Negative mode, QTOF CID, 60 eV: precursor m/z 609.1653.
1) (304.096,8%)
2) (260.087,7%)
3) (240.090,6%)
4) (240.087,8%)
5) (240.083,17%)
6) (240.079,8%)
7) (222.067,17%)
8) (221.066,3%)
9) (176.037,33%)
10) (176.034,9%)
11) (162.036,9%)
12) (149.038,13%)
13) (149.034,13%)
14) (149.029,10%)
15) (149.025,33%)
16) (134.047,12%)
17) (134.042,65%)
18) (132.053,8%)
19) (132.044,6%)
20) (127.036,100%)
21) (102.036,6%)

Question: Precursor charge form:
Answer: [2M-H]-
Question: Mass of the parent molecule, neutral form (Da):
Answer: 305.0863
Question: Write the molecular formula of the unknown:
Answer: C16H13F2NO3
Question: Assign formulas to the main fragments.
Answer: 240.083 C15H11FNO-; 162.036 C9H5FNO-; 127.036 C7H5F2-
Question: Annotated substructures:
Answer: carboxylic acid, amide, benzene ring, aryl fluoride
Question: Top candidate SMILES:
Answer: c1(F)ccc(F)cc1CC(=O)NCc1cccc(C(=O)O)c1
